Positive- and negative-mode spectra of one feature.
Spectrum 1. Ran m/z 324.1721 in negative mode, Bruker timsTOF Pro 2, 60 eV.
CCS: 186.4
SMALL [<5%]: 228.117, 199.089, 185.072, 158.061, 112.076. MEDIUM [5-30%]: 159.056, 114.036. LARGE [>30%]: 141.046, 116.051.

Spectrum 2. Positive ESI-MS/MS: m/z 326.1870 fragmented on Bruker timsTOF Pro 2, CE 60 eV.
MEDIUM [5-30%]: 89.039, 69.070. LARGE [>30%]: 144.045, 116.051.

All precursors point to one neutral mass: 325.1794 from 324.1721 as [M-H]-, 325.1797 from 326.1870 as [M+H]+.
Formula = C19H23N3O2
Fragments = from the [M+H]+ precursor, 144.045 C9H6NO+, 116.051 C8H6N+, 69.070 C5H9+
Smiles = O=C(NC1CCN(C(=O)C2CCCC2)C1)c1cccc2cc[nH]c12
